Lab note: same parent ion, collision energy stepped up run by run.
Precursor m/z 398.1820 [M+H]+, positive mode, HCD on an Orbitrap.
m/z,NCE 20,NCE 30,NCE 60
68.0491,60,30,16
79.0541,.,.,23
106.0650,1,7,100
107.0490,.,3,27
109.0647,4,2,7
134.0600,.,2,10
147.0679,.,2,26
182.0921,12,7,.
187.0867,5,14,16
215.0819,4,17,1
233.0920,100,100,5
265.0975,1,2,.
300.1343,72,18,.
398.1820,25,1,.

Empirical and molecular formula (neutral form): C20H23N5O4
Resolved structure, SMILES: CCc1nnc(C2CC(O)CN2C(=O)C2=NN(c3cccc(C)c3)C(=O)CC2)o1
